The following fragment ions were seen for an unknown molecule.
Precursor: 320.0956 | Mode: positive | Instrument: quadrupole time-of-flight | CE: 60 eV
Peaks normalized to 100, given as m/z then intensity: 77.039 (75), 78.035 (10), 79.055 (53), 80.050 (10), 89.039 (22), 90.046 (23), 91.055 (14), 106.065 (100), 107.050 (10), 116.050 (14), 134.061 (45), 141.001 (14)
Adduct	[M+H]+
Formula	C16H17NO4S
Groups	amide; sulfone; benzene ring
Smiles	CCOc1ccc(S(=O)(=O)Cc2cccc(C(N)=O)c2)cc1
